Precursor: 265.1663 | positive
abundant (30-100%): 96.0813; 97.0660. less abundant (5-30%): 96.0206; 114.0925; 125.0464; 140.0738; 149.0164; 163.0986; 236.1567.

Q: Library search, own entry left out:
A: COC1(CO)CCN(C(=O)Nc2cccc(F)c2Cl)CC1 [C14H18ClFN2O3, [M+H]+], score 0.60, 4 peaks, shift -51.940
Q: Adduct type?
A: [M+H-CH3OH]+
Q: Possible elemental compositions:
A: C14H24N4O3 (+1.3 ppm), C12H29N2O4P (-4.2 ppm), C8H25N8O2P (+4.8 ppm), C13H28O7 (+5.9 ppm); 12 CHNOPSFCl formulas within 10 ppm
Q: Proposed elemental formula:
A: C14H24N4O3
Q: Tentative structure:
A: COCCC1(NC(=O)c2ncn(C(C)(C)C)n2)CCOC1
Q: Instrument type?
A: Bruker timsTOF Pro 2
Q: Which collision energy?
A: 40 eV
Q: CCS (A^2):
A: 161.1
